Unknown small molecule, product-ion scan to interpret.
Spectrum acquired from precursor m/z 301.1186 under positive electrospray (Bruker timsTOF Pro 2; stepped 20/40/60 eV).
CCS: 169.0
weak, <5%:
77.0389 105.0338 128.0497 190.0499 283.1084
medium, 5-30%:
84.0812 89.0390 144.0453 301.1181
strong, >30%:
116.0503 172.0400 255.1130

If [M+H]+ is correct, the neutral compound is 301.1186 - 1.0073 = 300.1113 Da.
Considering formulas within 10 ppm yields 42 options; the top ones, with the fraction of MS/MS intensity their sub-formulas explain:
C16H16N2O4 +1.1 ppm, 100%
C9H16N8O2S -1.2 ppm, 100%
C9H13FN8O3 +6.2 ppm, 100%
C14H13FN6O -7.2 ppm, 99%
Fragment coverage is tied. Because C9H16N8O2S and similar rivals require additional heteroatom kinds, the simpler C16H16N2O4 is chosen (+1.1 ppm; RDBE 10).
Explained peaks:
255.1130 C15H15N2O2+, loss of formic acid (or H2O + CO) (CH2O2)
172.0400 C10H6NO2+, loss of C6H11NO2
144.0453 C9H6NO+, loss of C7H11NO3
116.0503 C8H6N+, loss of C8H11NO4
84.0812 C5H10N+, loss of C11H7NO4; tetrahydropyridinium (piperidine type)
The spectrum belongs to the C16H16N2O4 compound O=C(O)C1CCCCN1C(=O)c1coc(-c2ccccc2)n1.
